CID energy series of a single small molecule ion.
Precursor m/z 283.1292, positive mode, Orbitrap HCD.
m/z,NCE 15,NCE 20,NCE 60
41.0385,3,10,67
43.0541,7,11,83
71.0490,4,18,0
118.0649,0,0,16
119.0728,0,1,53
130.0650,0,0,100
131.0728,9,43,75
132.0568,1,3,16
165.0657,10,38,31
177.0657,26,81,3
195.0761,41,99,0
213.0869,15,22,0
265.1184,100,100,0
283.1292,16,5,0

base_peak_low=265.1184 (C13H17N2O4+); base_peak_high=130.0650 (C9H8N+)
adduct	[M+H]+
fragments	265.1184 C13H17N2O4+, 213.0869 C9H13N2O4+, 195.0761 C9H11N2O3+, 177.0657 C9H9N2O2+, 165.0657 C8H9N2O2+, 132.0568 C9H8O+, 131.0728 C9H9N+, 130.0650 C9H8N+
formula	C13H18N2O5
class	Benzenoids / Benzene and substituted derivatives
smiles	CC(C)C(=O)NC(CO)C(O)c1ccc([N+](=O)[O-])cc1
name	Corynecin III
